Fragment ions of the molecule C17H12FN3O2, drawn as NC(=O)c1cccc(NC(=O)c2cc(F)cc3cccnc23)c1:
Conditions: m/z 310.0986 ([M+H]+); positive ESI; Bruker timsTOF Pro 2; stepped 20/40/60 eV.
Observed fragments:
≤ 5 %: [99.0228 / 119.0295 / 154.0406]
5–30 %: [126.0343 [C9H4N+] / 192.0463 / 292.0884 [C17H11FN3O+] / 310.0994 [C17H13FN3O2+]]
> 30 %: [146.0406 [C9H5FN+] / 174.0357 [C10H5FNO+]]
